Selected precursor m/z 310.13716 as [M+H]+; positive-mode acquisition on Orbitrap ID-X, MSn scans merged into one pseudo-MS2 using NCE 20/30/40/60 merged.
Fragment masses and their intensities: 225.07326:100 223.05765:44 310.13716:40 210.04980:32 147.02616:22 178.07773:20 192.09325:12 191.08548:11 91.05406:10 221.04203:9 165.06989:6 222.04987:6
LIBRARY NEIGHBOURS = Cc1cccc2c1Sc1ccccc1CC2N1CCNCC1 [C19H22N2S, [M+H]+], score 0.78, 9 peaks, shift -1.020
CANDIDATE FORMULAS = C18H19N3S (-0.3 ppm), C10H15N9O3 (+0.3 ppm), C13H22F2NO3P (-2.1 ppm), C9H19F4N3O4 (-4.2 ppm), C9H19N5O7 (+4.6 ppm); 16 CHNOPSFCl formulas within 5 ppm
FORMULA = C18H19N3S
FRAGMENTS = 225.07326 C15H13S+; 223.05765 C15H11S+; 210.04980 C14H10S+; 192.09325 C15H12+; 191.08548 C15H11+; 178.07773 C14H10+; 147.02616 C9H7S+; 91.05406 C7H7+
SMILES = c1ccc2c(c1)CSc1ccccc1C2CNC1=NCCN1
NAME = N-(6,11-dihydrodibenzo[b,e]thiepin-11-ylmethyl)-N-(4,5-dihydro-1H-imidazol-2-yl)amine
